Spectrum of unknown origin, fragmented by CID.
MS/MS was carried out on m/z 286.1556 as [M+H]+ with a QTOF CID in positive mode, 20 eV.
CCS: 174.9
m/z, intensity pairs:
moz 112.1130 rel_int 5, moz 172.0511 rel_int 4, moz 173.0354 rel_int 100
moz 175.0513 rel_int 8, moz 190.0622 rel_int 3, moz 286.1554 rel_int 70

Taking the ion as [M+H]+, the neutral mass is 286.1556 - 1.0073 = 285.1483 Da.
formula_candidates=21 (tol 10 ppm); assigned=C16H19N3O2; error=+2.1 ppm; rdbe=9
How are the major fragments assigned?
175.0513 C9H7N2O2+, loss of C7H13N
173.0354 C9H5N2O2+, loss of C7H15N
172.0511 C9H6N3O+, loss of C7H14O
112.1130 C7H14N+, loss of C9H6N2O2
For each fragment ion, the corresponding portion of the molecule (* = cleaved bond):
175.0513 *C(=O)c1cnc2ccccn2c1=O
173.0354 *C(=O)c1cnc2ccccn2c1=O
112.1130 *NC1CCC(C)CC1
This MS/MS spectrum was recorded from CC1CCC(NC(=O)c2cnc3ccccn3c2=O)CC1, which has the formula C16H19N3O2.
